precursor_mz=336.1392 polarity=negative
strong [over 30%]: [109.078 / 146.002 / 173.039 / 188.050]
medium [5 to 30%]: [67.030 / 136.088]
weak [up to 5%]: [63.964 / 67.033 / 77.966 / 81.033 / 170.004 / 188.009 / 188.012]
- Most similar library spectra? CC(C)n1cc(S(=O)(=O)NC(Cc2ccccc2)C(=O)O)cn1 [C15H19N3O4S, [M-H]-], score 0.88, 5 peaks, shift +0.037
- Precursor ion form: [M-H]-
- Which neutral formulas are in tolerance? C16H23N3O3S (+1.4 ppm), C9H20FN9O2S (+6.0 ppm), C18H21F2NO3 (-7.3 ppm); 46 CHNOPSFCl formulas within 10 ppm
- Give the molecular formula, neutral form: C16H23N3O3S
- Contained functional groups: alcohol, sulfonamide, benzene ring, imidazole
- Any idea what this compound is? N-(1-hydroxy-3-phenylbutan-2-yl)-1-(propan-2-yl)-1H-imidazole-4-sulfonamide
- Connectivity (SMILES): n1cn(C(C)C)cc1S(=O)(=O)NC(CO)C(C)c1ccccc1
- Instrument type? Bruker timsTOF Pro 2
- CE: 40 eV
- Collision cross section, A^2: 185.5
